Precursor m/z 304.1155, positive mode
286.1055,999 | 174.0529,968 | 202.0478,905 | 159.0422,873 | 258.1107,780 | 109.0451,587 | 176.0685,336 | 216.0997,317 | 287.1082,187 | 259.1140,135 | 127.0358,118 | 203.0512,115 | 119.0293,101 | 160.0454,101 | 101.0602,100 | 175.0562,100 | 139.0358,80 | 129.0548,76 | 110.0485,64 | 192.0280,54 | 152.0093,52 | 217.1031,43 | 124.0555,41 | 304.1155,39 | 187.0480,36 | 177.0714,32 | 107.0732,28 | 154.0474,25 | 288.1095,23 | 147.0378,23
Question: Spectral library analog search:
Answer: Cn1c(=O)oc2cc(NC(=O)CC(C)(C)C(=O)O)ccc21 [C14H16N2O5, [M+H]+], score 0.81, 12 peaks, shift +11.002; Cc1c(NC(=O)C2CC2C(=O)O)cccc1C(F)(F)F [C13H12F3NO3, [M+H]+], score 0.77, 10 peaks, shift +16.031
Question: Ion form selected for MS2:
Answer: [M+H]+
Question: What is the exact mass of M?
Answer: 303.1082
Question: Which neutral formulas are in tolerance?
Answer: C14H16F3NO3 (0.0 ppm), C8H17F3N5O2P (+3.4 ppm), C11H23ClFNO3S (+3.6 ppm), C12H13F4N5 (-8.2 ppm); 40 CHNOPSFCl formulas within 10 ppm
Question: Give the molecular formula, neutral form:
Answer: C14H16F3NO3
Question: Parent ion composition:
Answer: C14H17F3NO3+
Question: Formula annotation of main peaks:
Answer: 286.1055 C14H15F3NO2+, 258.1107 C13H15F3NO+, 216.0997 C11H13F3N+, 202.0478 C9H7F3NO+, 176.0685 C8H9F3N+, 174.0529 C8H7F3N+, 159.0422 C8H6F3+, 127.0358 C7H5F2+
Question: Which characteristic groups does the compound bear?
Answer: carboxylic acid, amide, benzene ring, trifluoromethyl
Question: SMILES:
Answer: Cc1ccc(C(F)(F)F)cc1NC(=O)CC(C)(C)C(=O)O
Question: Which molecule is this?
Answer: 2,2-dimethyl-3-{[2-methyl-5-(trifluoromethyl)phenyl]carbamoyl}propanoic acid
Question: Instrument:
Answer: Bruker timsTOF Pro 2
Question: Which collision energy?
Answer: stepped 20/40/60 eV
Question: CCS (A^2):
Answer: 168.3
